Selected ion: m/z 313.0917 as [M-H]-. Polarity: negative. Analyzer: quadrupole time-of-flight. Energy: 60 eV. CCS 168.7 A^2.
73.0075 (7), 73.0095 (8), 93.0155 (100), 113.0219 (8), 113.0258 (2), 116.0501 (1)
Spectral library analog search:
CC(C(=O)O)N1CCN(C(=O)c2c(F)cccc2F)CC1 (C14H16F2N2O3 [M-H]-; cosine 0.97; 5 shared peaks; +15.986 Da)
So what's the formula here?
C16H12F2N4O
Annotate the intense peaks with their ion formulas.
113.0219 C6H3F2-; 73.0075 C6H-
Please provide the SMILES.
Cn1cnnc1-c1ccccc1NC(=O)c1cc(F)ccc1F
